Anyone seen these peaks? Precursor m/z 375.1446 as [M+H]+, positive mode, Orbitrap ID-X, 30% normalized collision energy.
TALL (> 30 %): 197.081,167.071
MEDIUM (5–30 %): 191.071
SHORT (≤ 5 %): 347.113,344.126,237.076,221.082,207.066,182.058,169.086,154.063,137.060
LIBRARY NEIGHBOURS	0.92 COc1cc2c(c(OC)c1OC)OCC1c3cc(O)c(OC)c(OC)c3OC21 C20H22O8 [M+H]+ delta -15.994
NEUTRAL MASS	374.1366
CANDIDATE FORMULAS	C15H25F3O5S (-0.4 ppm), C15H19N8O2P (+1.2 ppm), C20H22O7 (+2.1 ppm), C16H26F4OS2 (+3.2 ppm), C14H18N10OS (-3.3 ppm); 55 CHNOPSFCl formulas within 5 ppm
FORMULA	C20H22O7
PRECURSOR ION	C20H23O7+
FRAGMENTS	197.081 C10H13O4+, 191.071 C11H11O3+, 167.071 C9H11O3+
CLASS	Furanoisoflavonoids
SMILES	COc1cc2c(cc1OC)C1Oc3c(cc(OC)c(OC)c3OC)C1CO2
NAME	2,3,8,9,10-pentamethoxy-6a,11a-dihydro-6H-[1]benzofuro[3,2-c]chromene
